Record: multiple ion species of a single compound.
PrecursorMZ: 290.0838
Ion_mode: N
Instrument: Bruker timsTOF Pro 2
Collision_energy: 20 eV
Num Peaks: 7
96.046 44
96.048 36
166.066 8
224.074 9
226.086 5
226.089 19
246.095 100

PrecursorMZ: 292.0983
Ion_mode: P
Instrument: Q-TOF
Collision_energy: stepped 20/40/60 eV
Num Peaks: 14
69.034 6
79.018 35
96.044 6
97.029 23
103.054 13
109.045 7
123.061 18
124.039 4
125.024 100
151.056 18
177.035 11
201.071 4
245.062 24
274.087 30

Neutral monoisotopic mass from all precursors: 291.0911 from 290.0838 as [M-H]-; 291.0910 from 292.0983 as [M+H]+.
Proposed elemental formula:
C15H14FNO4
Product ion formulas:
from the [M+H]+ precursor, 274.087 C15H13FNO3+, 151.056 C9H8FO+, 125.024 C6H5O3+, 97.029 C5H5O2+, 79.018 C5H3O+
Any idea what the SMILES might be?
O=C(CCc1cccc(F)c1)NCc1ccc(C(=O)O)o1
Library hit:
5-{[3-(3-fluorophenyl)propanamido]methyl}furan-2-carboxylic acid
